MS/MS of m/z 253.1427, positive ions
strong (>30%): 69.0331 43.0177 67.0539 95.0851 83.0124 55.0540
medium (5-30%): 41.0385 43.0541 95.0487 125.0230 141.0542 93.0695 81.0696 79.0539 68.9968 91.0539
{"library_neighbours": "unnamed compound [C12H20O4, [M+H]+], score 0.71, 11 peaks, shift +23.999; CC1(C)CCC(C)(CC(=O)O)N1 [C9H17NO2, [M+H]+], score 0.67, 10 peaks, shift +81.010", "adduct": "[M+H-H2O]+", "neutral_mass": "270.1467", "formula": "C14H22O5", "fragments": "95.0851 C7H11+; 83.0124 C4H3O2+; 69.0331 C4H5O+; 67.0539 C5H7+; 55.0540 C4H7+; 43.0541 C3H7+; 43.0177 C2H3O+; 41.0385 C3H5+", "class": "Organoheterocyclic compounds > Pyrans > Pyranones and derivatives", "smiles": "O=c1oc(CC(O)C(C)C(O)C(C)C)cc(O)c1C", "instrument": "Orbitrap ID-X", "collision_energy": "NCE 60%"}
